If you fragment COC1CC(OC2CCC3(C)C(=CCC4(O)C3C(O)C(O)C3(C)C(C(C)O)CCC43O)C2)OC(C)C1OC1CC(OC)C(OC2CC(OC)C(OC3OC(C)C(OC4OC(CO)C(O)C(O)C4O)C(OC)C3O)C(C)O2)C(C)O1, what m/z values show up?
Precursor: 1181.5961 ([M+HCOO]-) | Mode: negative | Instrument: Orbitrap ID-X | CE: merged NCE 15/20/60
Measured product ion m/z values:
67.0185  14% "C4H3O-"
71.0136  29% "C3H3O2-"
73.0293  12% "C3H5O2-"
81.0343  37%
83.0135  21% "C4H3O2-"
83.0500  100% "C5H7O-"
84.0214  50% "C4H4O2-"
85.0292  50% "C4H5O2-"
101.0240  11% "C4H5O3-"
109.0657  12%
111.0449  53%
113.0245  11% "C5H5O3-"
229.1074  9% "C11H17O5-"
